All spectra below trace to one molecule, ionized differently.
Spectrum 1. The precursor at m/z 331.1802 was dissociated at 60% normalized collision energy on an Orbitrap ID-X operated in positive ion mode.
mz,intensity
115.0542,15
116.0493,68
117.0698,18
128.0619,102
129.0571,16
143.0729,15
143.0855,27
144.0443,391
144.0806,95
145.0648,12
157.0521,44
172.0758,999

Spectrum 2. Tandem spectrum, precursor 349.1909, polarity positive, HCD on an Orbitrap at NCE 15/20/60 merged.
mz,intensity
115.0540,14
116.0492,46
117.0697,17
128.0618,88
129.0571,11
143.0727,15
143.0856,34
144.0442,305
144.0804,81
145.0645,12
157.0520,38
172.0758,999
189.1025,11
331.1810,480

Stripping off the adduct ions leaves 348.1835 from 331.1802 as [M+H-H2O]+; 348.1836 from 349.1909 as [M+H]+.
Formula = C22H24N2O2
Fragments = from the [M+H-H2O]+ precursor, 172.0758 C11H10NO+; 144.0806 C10H10N+; 144.0443 C9H6NO+; 128.0619 C10H8+; 116.0493 C8H6N+
Smiles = c1c(C(=O)NCC2(C(O)c3ccccc3)CC2)c2ccccc2n1CC
